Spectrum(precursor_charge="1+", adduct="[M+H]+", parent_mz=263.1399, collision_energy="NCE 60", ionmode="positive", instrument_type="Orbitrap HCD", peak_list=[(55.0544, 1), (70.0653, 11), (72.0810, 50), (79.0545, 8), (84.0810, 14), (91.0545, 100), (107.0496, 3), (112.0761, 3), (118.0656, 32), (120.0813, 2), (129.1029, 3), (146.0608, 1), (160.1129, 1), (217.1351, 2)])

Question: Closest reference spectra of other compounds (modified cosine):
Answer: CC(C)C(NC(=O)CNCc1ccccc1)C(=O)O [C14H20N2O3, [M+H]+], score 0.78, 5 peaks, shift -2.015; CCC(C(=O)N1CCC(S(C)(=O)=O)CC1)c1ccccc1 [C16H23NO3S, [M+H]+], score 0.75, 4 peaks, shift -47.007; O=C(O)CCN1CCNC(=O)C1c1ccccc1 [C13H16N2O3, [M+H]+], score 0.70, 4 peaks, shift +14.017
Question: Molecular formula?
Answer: C14H18N2O3
Question: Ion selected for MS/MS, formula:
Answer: C14H19N2O3+
Question: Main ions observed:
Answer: 118.0656 C8H8N+; 91.0545 C7H7+; 84.0810 C5H10N+; 72.0810 C4H10N+; 70.0653 C4H8N+
Question: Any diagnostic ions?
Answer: 91.0545 = benzyl/tropylium, 70.0653 = pyrrolinium (proline/pyrrolidine immonium)
Question: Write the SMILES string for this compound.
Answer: C(=O)(NCC(=O)N1CCCC1)C(O)c1ccccc1
